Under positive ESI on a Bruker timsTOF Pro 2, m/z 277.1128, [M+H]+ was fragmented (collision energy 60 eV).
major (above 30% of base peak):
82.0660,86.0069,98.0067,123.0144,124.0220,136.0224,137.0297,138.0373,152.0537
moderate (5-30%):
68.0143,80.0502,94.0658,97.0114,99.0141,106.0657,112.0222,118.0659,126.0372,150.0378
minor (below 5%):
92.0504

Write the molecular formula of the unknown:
C13H16N4OS
What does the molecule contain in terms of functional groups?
phenol; aniline nitrogen; piperidine; thiazole; pyrimidine
What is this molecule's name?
2-methyl-6-[4-(1,3-thiazol-2-yl)piperidin-1-yl]pyrimidin-4-ol
Resolved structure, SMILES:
c1c(O)nc(C)nc1N1CCC(c2nccs2)CC1
